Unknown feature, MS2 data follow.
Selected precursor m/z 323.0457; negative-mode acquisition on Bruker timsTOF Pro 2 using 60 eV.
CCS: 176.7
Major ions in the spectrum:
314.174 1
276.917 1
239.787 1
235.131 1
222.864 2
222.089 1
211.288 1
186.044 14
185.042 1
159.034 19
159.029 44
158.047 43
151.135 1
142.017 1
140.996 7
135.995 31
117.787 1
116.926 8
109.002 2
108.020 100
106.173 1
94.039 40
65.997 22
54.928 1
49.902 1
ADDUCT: [M-H]-
FORMULA: C15H9ClN6O
GROUPS: amide; nitrile; benzene ring; pyrazole; pyrimidine; aryl chloride
SMILES: N#Cc1ccc(C(=O)Nc2cnn(-c3ncccn3)c2)cc1Cl
NAME: 3-chloro-4-cyano-N-[1-(pyrimidin-2-yl)-1H-pyrazol-4-yl]benzamide
